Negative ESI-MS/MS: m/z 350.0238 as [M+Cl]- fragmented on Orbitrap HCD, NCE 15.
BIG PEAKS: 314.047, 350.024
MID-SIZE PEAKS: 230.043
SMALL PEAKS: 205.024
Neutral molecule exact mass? 315.0541. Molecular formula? C14H12F3NO2S. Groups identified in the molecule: amide; alcohol; benzene ring; thiophene; trifluoromethyl. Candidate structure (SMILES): O=C(NCC(O)c1cccs1)c1cccc(C(F)(F)F)c1.
